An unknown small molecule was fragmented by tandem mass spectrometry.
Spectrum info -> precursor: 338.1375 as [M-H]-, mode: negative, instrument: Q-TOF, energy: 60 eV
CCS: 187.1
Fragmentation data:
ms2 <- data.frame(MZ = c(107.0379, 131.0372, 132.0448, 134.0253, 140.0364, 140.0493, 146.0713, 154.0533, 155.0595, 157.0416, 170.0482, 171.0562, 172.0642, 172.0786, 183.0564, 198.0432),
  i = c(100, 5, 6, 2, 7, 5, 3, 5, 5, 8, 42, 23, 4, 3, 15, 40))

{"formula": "C16H17N7O2", "smiles": "c1nn(-c2ccccc2OC)c(C)c1C(=O)NC1(c2nnn[nH]2)CC1"}
